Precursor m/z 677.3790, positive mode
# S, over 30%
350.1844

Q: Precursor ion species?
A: [2M+Na]+
Q: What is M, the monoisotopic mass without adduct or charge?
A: 327.1947
Q: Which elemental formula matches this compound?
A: C19H25N3O2
Q: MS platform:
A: Bruker timsTOF Pro 2
Q: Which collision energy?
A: 60 eV
Q: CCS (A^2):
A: 260.4
